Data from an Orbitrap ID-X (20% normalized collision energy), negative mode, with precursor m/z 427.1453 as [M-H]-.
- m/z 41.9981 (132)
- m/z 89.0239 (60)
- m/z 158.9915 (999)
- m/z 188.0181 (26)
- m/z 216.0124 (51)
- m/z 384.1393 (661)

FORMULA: C18H25FN4O5S
DIAGNOSTIC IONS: 41.9981 = cyanate
RDBE: 8
SMILES: NC(=O)N1CCCC(CNC(=O)C2CC(O)CN2S(=O)(=O)c2ccc(F)cc2)C1
